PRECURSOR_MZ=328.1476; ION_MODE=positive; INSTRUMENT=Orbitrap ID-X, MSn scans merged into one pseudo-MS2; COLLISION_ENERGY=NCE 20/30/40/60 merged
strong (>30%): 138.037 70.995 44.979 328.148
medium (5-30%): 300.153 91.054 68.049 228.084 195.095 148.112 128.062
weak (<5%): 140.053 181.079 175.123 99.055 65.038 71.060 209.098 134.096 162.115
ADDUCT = [M+H]+
FORMULA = C18H21N3OS
FRAGMENTS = 300.153 C17H22N3S+; 195.095 C10H15N2S+; 181.079 C9H13N2S+; 148.112 C10H14N+; 140.053 C7H10NS+; 138.037 C7H8NS+; 91.054 C7H7+; 68.049 C4H6N+
SMILES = O=C1CN(Cc2csc(C3CC3)n2)CCN1Cc1ccccc1
